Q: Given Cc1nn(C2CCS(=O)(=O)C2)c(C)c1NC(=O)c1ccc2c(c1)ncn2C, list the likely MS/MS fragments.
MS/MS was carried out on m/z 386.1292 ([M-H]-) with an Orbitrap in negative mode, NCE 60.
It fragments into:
> 30 %	136.0510, 171.0432, 268.1198
5–30 %	41.9981, 131.0610, 170.0351, 174.0669, 186.0664
